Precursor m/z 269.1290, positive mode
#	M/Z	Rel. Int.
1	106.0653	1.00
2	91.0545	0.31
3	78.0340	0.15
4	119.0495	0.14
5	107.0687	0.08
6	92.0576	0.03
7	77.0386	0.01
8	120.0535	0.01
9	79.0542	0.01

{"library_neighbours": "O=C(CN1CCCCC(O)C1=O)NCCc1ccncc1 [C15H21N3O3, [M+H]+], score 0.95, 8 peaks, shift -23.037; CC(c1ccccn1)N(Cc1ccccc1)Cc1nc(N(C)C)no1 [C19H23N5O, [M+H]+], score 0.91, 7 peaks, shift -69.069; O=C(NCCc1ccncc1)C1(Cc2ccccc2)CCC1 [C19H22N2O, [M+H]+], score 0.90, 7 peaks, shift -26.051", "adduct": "[M+H]+", "candidate_formulas": "C16H16N2O2 (+2.0 ppm), C13H17FN2O3 (-2.2 ppm), C10H18F2N2O4 (-6.5 ppm), C9H13FN8O (+7.8 ppm); 19 CHNOPSFCl formulas within 10 ppm", "formula": "C16H16N2O2", "fragments": "106.0653 C7H8N+; 91.0545 C7H7+; 78.0340 C5H4N+", "diagnostic_ions": "91.0545 = benzyl/tropylium", "smiles": "CC(NC(=O)C1Cc2ccccc2O1)c1ccccn1", "name": "N-[1-(pyridin-2-yl)ethyl]-2,3-dihydro-1-benzofuran-2-carboxamide", "instrument": "Bruker timsTOF Pro 2", "collision_energy": "40 eV", "ccs": "162.0"}
